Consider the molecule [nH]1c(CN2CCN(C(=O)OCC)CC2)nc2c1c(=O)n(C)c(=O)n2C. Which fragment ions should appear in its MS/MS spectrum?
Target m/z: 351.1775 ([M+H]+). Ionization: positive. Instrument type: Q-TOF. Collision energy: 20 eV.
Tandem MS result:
       mz      Int. assignment
  113.071        68  C5H9N2O+
  159.113       999 C7H15N2O2+
  171.113        83 C8H15N2O2+
  193.073       728 C8H9N4O2+
  351.178        56 C15H23N6O4+
